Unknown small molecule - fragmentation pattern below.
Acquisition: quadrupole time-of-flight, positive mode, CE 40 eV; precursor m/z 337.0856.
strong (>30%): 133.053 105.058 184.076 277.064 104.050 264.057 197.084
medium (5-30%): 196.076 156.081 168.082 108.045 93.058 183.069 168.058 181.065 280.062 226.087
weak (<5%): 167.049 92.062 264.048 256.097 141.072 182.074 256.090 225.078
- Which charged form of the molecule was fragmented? [M+H]+
- Formula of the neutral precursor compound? C15H16N2O5S
- Name: 2-methoxy-N-[4-(4-sulfamoylphenoxy)phenyl]acetamide
- Inferred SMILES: COCC(=O)Nc1ccc(Oc2ccc(S(N)(=O)=O)cc2)cc1
